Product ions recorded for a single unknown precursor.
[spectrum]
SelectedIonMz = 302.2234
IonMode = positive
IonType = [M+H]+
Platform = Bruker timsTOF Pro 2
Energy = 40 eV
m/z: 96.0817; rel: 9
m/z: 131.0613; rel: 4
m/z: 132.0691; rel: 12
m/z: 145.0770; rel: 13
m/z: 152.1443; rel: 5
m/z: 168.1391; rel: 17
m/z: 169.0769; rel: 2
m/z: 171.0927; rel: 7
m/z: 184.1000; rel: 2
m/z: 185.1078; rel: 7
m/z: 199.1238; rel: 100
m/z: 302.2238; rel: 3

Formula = C18H27N3O
Groups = alcohol, tertiary amine, benzene ring, piperidine, imidazole
Smiles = CC(C)C(O)CN1CCC(Cc2nc3ccccc3[nH]2)CC1
